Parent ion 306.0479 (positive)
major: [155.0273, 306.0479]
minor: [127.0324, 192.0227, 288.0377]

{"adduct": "[M+H]+", "formula": "C12H11N5OS2", "groups": "amide; thioether; benzene ring; imidazole", "smiles": "Cn1ccnc1SCC(=O)Nc1cccc2nsnc12", "instrument": "Orbitrap ID-X", "collision_energy": "20% (normalized)"}
